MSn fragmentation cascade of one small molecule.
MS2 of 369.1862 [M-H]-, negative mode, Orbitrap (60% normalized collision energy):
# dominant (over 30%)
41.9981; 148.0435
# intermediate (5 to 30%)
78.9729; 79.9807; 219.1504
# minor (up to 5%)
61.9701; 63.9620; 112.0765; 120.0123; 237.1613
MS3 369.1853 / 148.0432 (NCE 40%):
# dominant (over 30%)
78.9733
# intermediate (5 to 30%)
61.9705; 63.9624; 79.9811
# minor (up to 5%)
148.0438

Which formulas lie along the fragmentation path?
C18H29N2O4S-, minus C13H19NO2 gives C5H10NO2S-
Composition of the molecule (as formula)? C18H30N2O4S
Which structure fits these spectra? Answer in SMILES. O=C(NC1CCC(C(=O)NS(=O)(=O)CC2CCC2)CC1)C1CCCC1
